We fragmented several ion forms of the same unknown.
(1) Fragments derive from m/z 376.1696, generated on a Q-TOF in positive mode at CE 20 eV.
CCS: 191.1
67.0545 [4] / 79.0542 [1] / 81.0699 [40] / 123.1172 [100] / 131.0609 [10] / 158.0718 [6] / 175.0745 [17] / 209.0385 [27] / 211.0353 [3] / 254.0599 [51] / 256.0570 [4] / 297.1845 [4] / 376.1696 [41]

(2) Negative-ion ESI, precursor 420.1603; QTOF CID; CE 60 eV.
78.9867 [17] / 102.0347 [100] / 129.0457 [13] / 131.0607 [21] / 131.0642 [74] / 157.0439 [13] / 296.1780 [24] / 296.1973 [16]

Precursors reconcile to 375.1623 from 376.1696 as [M+H]+, 375.1621 from 420.1603 as [M+HCOO]-.
{"formula": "C19H25N3O3S", "fragments": "from the [M+H]+ precursor, 297.1845 C18H23N3O+; 158.0718 C9H8N3+; 131.0609 C8H7N2+; 123.1172 C9H15+; 81.0699 C6H9+", "smiles": "CC(NC(=O)CN(c1cccc(C#N)c1)S(C)(=O)=O)C1CC2CCC1C2"}
